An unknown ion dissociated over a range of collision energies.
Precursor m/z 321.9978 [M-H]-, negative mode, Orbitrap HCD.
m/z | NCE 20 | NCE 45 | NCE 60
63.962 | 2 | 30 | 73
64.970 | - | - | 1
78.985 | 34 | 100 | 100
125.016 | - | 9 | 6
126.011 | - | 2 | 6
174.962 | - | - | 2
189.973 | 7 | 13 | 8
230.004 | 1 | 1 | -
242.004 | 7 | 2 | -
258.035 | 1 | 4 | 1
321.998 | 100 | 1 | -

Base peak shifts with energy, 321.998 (C11H13ClNO4S2-) first, then 78.985 (CH3O2S-) at the top of the ramp.
fragments	189.973 C6H5ClNO2S-, 78.985 CH3O2S-, 63.962 O2S-
formula	C11H14ClNO4S2
smiles	CC1(NS(=O)(=O)c2ccc(Cl)cc2)CCS(=O)(=O)C1
